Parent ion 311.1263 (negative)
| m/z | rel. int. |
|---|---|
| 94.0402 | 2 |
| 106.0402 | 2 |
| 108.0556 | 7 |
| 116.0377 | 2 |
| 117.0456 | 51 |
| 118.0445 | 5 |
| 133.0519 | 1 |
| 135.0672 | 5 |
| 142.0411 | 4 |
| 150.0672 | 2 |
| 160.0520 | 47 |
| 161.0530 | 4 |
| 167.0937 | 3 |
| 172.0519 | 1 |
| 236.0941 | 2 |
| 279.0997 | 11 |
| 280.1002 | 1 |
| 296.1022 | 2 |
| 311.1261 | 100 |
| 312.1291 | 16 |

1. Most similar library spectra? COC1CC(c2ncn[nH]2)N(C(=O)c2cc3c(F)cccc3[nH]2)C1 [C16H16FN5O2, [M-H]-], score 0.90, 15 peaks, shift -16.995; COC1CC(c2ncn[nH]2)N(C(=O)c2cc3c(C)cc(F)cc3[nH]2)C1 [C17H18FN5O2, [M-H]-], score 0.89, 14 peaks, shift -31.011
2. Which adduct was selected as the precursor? [M-H]-
3. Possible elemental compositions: C15H16N6O2 (+0.3 ppm), C10H17ClN10 (+3.1 ppm), C9H18F2N6O4 (-7.0 ppm); 39 CHNOPSFCl formulas within 10 ppm
4. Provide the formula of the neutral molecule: C15H16N6O2
5. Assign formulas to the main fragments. 279.0997 C14H11N6O-; 167.0937 C7H11N4O-; 160.0520 C8H6N3O-; 142.0411 C8H4N3-; 135.0672 C6H7N4-; 117.0456 C7H5N2-; 108.0556 C5H6N3-
6. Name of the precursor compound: 5-[(2S,4R)-4-methoxy-1-{1H-pyrrolo[3,2-c]pyridine-2-carbonyl}pyrrolidin-2-yl]-1H-1,2,4-triazole
7. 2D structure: c1cc2[nH]c(C(=O)N3CC(OC)CC3c3ncn[nH]3)cc2cn1
8. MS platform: Bruker timsTOF Pro 2
9. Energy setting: stepped 20/40/60 eV
10. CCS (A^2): 182.9
